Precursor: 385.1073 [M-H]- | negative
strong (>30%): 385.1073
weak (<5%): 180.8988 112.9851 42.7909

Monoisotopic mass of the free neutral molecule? 386.1146
Possible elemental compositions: C19H19ClN4O3 (0.0 ppm), C15H23ClF3N2O2P (+2.1 ppm), C16H26Cl2F2N2S (-4.2 ppm); 78 CHNOPSFCl formulas within 5 ppm
What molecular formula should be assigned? C19H19ClN4O3
Instrument: Orbitrap ID-X
Which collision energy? NCE 20%
